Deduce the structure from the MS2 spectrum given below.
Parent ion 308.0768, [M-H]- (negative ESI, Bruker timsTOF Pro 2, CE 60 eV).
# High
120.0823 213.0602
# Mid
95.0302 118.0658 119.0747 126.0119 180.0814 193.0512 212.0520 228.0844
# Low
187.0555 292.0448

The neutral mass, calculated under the [M-H]- assumption, is 308.0768 + 1.0073 = 309.0841 Da.
Taking C15H16FNO3S from the 49 candidates at 10 ppm (+1.9 ppm error, RDBE 8).
MS2 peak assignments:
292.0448 C14H11FNO3S-, loss of CH4
120.0823 C8H10N-, loss of C7H5FO3S
118.0658 C8H8N-, loss of C7H7FO3S
95.0302 C6H4F-, loss of C9H11NO3S
Observed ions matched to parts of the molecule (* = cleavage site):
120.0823 *Nc1ccc(CC)cc1
118.0658 *Nc1ccc(CC)cc1
95.0302 *c1ccc(F)cc1*
The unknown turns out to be N-(4-ethylphenyl)-5-fluoro-2-methoxybenzene-1-sulfonamide; its formula is C15H16FNO3S and its SMILES is CCc1ccc(NS(=O)(=O)c2cc(F)ccc2OC)cc1.
